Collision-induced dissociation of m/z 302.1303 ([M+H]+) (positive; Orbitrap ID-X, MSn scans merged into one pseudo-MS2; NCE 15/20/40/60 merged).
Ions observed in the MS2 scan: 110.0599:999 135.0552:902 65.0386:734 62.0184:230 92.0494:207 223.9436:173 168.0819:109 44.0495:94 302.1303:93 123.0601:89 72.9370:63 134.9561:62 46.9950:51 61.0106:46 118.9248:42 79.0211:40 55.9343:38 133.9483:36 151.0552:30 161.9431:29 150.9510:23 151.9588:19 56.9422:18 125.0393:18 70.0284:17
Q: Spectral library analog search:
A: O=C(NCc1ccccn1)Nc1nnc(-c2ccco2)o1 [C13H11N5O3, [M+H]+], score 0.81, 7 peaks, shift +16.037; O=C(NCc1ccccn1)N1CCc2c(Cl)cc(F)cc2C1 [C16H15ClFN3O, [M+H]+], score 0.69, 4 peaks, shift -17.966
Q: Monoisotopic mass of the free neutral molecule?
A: 301.1227
Q: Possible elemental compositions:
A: C16H16FN3O2 (+1.2 ppm), C9H24N3O4PS (+1.7 ppm), C10H22Cl2FN5 (-2.0 ppm), C13H17F2N3O3 (-2.6 ppm); 17 CHNOPSFCl formulas within 5 ppm
Q: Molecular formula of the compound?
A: C16H16FN3O2
Q: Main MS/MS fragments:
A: 135.0552 C7H7N2O+, 92.0494 C6H6N+, 65.0386 C5H5+
Q: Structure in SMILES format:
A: O=C(NCc1ccccn1)N1CCOc2cccc(F)c2C1
